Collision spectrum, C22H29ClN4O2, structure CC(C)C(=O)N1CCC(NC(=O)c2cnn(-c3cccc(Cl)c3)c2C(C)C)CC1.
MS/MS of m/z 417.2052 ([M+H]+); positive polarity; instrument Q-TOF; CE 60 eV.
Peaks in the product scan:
strong (>30%): 247.0638 [C13H12ClN2O+] 231.0325 [C12H8ClN2O+] 197.0712 [C12H9N2O+] 203.0372 [C11H8ClN2+]
medium (5-30%): 219.0683 [C12H12ClN2+] 178.0422 211.0870 [C13H11N2O+] 169.0756 [C11H9N2+] 205.0269 179.0382 [C9H8ClN2+] 183.0922 [C12H11N2+] 138.0109 204.0432 191.0371
Ion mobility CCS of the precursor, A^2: 207.1
